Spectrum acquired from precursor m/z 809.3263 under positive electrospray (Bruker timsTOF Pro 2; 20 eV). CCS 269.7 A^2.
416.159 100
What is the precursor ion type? [2M+Na]+. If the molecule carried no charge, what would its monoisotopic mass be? 393.1689. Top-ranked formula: C22H23N3O4.
